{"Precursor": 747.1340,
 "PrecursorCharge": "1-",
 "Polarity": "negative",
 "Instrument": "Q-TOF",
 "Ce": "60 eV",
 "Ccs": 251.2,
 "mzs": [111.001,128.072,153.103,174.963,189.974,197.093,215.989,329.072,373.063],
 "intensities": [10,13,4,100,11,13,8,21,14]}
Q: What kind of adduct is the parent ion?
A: [2M-H]-
Q: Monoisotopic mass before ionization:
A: 374.0703
Q: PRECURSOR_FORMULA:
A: C30H37Cl2N4O10S2-
Q: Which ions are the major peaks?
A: 197.093 C9H13N2O3-, 174.963 C6H4ClO2S-, 128.072 C6H10NO2-
Q: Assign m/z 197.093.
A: C9H13N2O3-
Q: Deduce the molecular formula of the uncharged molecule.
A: C15H19ClN2O5S
Q: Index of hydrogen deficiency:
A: 7
Q: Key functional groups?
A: carboxylic acid; amide; sulfonamide; benzene ring; aryl chloride
Q: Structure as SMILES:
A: C(=C)CCC(NC(=O)C(C)NS(=O)(=O)c1ccc(Cl)cc1)C(=O)O
Q: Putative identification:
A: 2-[2-(4-chlorobenzenesulfonamido)propanamido]hex-5-enoic acid
